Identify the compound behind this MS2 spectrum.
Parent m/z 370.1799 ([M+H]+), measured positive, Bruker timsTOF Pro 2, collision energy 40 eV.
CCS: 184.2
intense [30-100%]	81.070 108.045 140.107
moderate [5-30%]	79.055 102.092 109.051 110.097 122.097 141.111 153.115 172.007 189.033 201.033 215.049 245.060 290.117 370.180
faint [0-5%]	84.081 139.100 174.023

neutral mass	369.1722
precursor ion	C17H28N3O4S+
fragments	201.033 C7H9N2O3S+; 172.007 C6H6NO3S+; 140.107 C8H14NO+; 108.045 C6H6NO+; 81.070 C6H9+
formula	C17H27N3O4S
rdbe	6
groups	methoxy; tertiary amine; sulfonamide; pyridine; morpholine
smiles	COc1cncc(S(=O)(=O)N2CC3(CCCC3)OCC2CN(C)C)c1
